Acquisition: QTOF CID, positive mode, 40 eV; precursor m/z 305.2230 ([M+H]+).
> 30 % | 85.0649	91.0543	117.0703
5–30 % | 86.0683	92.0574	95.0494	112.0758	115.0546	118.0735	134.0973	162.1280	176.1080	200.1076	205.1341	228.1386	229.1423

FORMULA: C18H28N2O2
SMILES: COC1(CC(=O)NC(Cc2ccccc2)CN(C)C)CCC1
